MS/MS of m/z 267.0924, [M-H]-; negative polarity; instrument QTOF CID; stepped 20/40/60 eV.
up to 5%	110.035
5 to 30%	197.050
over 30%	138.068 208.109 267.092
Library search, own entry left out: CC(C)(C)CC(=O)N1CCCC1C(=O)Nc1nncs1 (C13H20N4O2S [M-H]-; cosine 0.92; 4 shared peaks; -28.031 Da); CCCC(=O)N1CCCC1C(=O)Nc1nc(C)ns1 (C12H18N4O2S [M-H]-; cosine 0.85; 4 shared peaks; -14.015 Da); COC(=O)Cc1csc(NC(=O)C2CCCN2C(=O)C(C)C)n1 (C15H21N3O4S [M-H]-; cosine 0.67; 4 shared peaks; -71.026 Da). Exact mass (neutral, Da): 268.0994. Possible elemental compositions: C11H16N4O2S (+1.0 ppm), C8H14F2N4O4 (+5.1 ppm), C10H20O6S (+6.0 ppm), C18H17Cl (-8.2 ppm); 23 CHNOPSFCl formulas within 10 ppm. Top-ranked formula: C11H16N4O2S. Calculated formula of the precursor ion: C11H15N4O2S-. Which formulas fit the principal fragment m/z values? 197.050 C7H9N4OS-. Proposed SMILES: CC(C)C(=O)N1CCCC1C(=O)Nc1nncs1.
